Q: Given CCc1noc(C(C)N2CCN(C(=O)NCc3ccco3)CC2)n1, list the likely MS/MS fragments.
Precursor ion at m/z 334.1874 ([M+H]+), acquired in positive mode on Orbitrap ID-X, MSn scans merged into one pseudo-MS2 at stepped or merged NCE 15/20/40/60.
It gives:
113.1073 100 C6H13N2+
236.1395 48 C12H18N3O2+
211.1556 43 C10H19N4O+
81.0336 32 C5H5O+
84.0808 16 C5H10N+
70.0651 16 C4H8N+
56.0495 13 C3H6N+
42.0339 10 C2H4N+
58.0652 7 C3H8N+
139.0868 7 C7H11N2O+
53.0387 6 C4H5+
193.1335 5
84.0683 4 C4H8N2+
44.0495 3 C2H6N+
70.0288 2 C3H4NO+
98.0839 2 C5H10N2+
